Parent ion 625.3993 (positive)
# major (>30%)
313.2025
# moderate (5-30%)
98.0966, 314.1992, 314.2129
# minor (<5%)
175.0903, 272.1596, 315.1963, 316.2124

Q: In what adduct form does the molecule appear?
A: [2M+H]+
Q: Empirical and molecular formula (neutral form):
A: C18H24N4O
Q: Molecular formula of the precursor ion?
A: C36H49N8O2+
Q: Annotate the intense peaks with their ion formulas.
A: 313.2025 C18H25N4O+, 98.0966 C6H12N+
Q: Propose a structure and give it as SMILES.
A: CN(C(=O)Cc1ccc(-n2cccn2)cc1)C1CCCNCC1
Q: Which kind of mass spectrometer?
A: Bruker timsTOF Pro 2
Q: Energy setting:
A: 40 eV
Q: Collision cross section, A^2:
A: 250.1
